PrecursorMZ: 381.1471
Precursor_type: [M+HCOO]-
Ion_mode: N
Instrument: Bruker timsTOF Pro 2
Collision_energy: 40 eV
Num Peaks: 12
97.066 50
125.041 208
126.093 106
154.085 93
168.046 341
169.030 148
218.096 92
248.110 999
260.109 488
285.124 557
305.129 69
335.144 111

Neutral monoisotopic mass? 336.1485
Looking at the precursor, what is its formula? C18H22FN2O6-
Write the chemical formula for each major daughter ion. 285.124 C16H17N2O3-, 260.109 C15H15FNO2-, 248.110 C14H15FNO2-
Assign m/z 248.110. C14H15FNO2-
What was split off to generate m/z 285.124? C2H5FO3
What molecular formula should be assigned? C17H21FN2O4
How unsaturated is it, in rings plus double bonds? 8
Substructures: amide, alcohol, benzene ring, pyrrolidine, aryl fluoride
2D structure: CNC(=O)C12CCOCC1CN(C(=O)c1ccc(CO)c(F)c1)C2
